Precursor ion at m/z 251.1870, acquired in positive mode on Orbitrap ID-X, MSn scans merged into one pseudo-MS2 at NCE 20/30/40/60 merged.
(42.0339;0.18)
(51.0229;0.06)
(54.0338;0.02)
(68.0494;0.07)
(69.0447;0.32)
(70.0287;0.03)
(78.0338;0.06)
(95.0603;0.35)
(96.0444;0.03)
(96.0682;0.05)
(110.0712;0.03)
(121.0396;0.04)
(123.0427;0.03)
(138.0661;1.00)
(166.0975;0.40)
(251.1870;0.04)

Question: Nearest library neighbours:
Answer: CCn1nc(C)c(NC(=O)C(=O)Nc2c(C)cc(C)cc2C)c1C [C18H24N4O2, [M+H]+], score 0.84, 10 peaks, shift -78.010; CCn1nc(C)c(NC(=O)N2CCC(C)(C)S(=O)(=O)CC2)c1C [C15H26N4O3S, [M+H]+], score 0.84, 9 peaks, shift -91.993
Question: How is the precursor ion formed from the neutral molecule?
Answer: [M+H]+
Question: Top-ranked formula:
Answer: C13H22N4O
Question: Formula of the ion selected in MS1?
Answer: C13H23N4O+
Question: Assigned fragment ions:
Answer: 166.0975 C8H12N3O+; 138.0661 C6H8N3O+; 95.0603 C5H7N2+
Question: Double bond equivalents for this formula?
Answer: 5
Question: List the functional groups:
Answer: urea, pyrazole
Question: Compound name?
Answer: 3-cyclopropyl-3-ethyl-1-(1-ethyl-3,5-dimethyl-1H-pyrazol-4-yl)urea
Question: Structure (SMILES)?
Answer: CCN(C(=O)Nc1c(C)nn(CC)c1C)C1CC1
